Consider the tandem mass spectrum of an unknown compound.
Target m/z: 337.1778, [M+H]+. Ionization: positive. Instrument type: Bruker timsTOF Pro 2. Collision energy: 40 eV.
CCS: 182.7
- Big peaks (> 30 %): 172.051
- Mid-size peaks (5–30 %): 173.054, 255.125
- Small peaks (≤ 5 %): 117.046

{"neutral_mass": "336.1699", "precursor_ion": "C18H21N6O+", "fragments": "255.125 C14H15N4O+, 172.051 C9H6N3O+", "formula": "C18H20N6O", "rdbe": "12", "groups": "amide; benzene ring; piperidine; pyrazole", "smiles": "Cc1cnn(C2CCCN(C(=O)c3cnn(-c4ccccc4)n3)C2)c1", "name": "3-(4-methyl-1H-pyrazol-1-yl)-1-(2-phenyl-2H-1,2,3-triazole-4-carbonyl)piperidine"}
